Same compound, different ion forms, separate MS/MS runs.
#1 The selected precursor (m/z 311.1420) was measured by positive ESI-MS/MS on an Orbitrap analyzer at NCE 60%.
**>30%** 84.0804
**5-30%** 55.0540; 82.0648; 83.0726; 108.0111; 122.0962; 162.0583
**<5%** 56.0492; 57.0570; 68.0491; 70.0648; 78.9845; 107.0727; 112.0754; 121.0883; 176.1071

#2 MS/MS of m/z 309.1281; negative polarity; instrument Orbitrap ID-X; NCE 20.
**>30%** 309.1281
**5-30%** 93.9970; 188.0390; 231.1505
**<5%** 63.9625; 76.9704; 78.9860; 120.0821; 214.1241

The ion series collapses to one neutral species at 310.1347 from 311.1420 as [M+H]+, 310.1354 from 309.1281 as [M-H]-.
formula: C15H22N2O3S
fragments: from the [M+H]+ precursor, 162.0583 C6H12NO2S+; 122.0962 C8H12N+; 108.0111 C2H6NO2S+; 84.0804 C5H10N+; 82.0648 C5H8N+
smiles: Cc1cc(C)cc(NC(=O)C2CCN(S(C)(=O)=O)CC2)c1
